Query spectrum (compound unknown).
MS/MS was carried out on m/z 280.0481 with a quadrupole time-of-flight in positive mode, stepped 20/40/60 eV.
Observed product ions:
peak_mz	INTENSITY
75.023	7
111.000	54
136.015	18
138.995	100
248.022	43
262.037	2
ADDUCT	[M+H]+
FORMULA	C12H10ClN3O3
GROUPS	ester, amide, methoxy, benzene ring, pyrazole, aryl chloride
SMILES	COC(=O)c1n[nH]cc1NC(=O)c1ccccc1Cl
